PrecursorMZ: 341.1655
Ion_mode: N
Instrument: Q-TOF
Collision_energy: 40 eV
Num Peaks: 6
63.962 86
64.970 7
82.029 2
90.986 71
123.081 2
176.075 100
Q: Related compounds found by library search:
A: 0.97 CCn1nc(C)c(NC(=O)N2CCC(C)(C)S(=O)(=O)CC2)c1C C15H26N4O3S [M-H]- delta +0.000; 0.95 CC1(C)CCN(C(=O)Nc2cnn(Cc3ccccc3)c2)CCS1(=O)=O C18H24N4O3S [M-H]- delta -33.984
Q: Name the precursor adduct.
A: [M-H]-
Q: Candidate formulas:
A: C15H32ClO4P (+0.3 ppm), C15H26N4O3S (+0.6 ppm), C13H25F3N4OS (+7.8 ppm); 45 CHNOPSFCl formulas within 10 ppm
Q: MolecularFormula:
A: C15H26N4O3S
Q: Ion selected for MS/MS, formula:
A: C15H25N4O3S-
Q: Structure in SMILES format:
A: CC(C)c1nn(C)cc1NC(=O)N1CCC(C)(C)S(=O)(=O)CC1
